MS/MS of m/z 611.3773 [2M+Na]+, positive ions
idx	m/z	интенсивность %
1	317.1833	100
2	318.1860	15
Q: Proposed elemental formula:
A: C16H26N2O3
Q: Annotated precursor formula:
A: C32H52N4NaO6+
Q: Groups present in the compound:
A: amide; morpholine
Q: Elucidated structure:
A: CC1(C)CCCCN(C(=O)C(=O)N2CC3CCC(C2)O3)C1
Q: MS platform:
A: Bruker timsTOF Pro 2
Q: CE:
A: stepped 20/40/60 eV
Q: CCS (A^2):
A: 249.4
